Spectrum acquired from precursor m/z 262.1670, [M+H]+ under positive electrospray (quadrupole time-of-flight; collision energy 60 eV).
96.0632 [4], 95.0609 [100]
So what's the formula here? C13H19N5O
Which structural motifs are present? pyrazole
SMILES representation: Cn1cc(CNc2nnc(CC3CCCC3)o2)cn1
